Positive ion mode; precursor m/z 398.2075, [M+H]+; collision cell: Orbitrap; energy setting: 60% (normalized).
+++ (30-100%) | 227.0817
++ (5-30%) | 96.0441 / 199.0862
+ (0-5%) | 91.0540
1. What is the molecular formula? C22H27N3O4
2. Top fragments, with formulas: 227.0817 C13H11N2O2+; 199.0862 C12H11N2O+; 96.0441 C5H6NO+; 91.0540 C7H7+
3. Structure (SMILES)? Cc1cc(Oc2ccncc2)ccc1NC(=O)NCC12CCC(CO)(CC1)OC2
